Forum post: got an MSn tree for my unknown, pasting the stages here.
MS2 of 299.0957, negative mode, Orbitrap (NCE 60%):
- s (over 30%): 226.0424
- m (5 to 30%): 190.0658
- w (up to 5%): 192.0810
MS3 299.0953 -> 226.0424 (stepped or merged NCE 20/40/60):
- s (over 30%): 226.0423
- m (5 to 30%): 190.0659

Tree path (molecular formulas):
C17H16ClN2O- -(C3H7NO)-> C14H9ClN-
1. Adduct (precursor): [M-H]-
2. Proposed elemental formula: C17H17ClN2O
3. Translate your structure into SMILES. CCN=C1Nc2ccc(Cl)cc2C(C)(c2ccccc2)O1
4. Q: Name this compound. 6-chloro-N-ethyl-4-methyl-4-phenyl-3,1-benzoxazin-2-amine
